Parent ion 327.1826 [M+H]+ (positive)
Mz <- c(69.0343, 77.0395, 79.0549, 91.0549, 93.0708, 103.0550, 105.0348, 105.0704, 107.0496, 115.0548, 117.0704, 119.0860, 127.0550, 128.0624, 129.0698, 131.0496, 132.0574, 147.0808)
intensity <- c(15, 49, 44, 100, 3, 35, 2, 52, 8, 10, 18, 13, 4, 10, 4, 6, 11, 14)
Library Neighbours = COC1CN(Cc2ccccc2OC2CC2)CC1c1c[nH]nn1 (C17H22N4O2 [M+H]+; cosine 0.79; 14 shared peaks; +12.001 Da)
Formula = C18H22N4O2
Fragments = 105.0704 C8H9+; 103.0550 C8H7+; 91.0549 C7H7+; 79.0549 C6H7+; 77.0395 C6H5+
Smiles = O=C(c1cc(C2CC2)oc1C1CC1)N1CCCC(n2cncn2)C1
Instrument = Bruker timsTOF Pro 2
Collision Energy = 60 eV
Ccs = 181.7
